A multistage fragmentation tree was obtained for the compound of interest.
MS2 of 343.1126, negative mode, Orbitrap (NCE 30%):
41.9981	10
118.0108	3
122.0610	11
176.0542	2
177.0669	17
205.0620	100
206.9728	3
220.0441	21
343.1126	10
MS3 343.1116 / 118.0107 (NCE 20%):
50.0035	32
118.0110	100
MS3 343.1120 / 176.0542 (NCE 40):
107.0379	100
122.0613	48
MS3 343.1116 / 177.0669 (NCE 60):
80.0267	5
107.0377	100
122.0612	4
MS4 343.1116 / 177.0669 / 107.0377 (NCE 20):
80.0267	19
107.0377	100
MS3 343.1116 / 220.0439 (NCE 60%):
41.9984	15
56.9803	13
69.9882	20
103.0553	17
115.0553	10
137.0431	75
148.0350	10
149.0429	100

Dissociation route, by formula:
C18H19N2O3S-, minus C8H9NO3 gives C10H10NS-
C18H19N2O3S-, minus C9H10OS gives C9H9N2O2-, minus C3H4NO gives C6H5NO-
C18H19N2O3S-, minus C7H9NO gives C11H10NO2S-
Q: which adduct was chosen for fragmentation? [M-H]-
What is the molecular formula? C18H20N2O3S
Elucidated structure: COc1cccc(NC(=O)CNC(=O)c2cc3c(s2)CCCC3)c1
